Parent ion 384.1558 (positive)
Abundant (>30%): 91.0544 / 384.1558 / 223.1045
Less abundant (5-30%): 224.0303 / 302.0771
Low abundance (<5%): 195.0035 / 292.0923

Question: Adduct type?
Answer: [M+H]+
Question: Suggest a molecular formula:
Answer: C18H23F2N3O2S
Question: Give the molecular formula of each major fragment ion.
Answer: 302.0771 C12H14F2N3O2S+, 195.0035 C5H5F2N2O2S+, 91.0544 C7H7+
Question: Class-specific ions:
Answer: 91.0544 = benzyl/tropylium
Question: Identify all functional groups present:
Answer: sulfonamide; benzene ring; pyrazole
Question: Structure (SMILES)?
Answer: O=S(=O)(c1cnn(CC(F)F)c1)N(Cc1ccccc1)C1CCCCC1
Question: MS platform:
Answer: Bruker timsTOF Pro 2
Question: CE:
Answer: 20 eV
Question: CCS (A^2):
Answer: 190.9
